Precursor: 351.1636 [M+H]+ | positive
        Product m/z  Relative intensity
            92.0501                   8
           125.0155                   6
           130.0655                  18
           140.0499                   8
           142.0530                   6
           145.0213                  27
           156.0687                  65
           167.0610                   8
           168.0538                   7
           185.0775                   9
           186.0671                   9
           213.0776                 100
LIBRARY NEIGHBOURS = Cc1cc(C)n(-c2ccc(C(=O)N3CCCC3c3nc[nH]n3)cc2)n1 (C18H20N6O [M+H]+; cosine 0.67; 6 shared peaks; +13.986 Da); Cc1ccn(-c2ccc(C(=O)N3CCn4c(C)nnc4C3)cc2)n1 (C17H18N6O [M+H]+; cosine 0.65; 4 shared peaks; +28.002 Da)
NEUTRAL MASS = 350.1554
FORMULA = C17H20F2N4O2
FRAGMENTS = 213.0776 C11H9N4O+, 167.0610 C8H8FN2O+, 145.0213 C5H3F2N2O+
SMILES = CC(=O)Nc1cccc(NC(=O)c2nn(CC(C)C)cc2C(F)F)c1
INSTRUMENT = Bruker timsTOF Pro 2
COLLISION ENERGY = 60 eV
CCS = 184.8
